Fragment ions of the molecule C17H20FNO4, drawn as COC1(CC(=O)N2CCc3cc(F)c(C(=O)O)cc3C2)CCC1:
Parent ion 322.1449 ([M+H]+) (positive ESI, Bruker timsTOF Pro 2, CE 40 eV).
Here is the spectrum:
s >30%: [115.0546 [C9H7+] 135.0607 [C9H8F+] 160.0559 [C10H7FN+] 222.0563 [C11H9FNO3+]]
m 5-30%: [130.0656 [C9H8N+] 158.0601 [C10H8NO+] 178.0666 [C10H9FNO+] 179.0530]
Ion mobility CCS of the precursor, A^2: 177.8
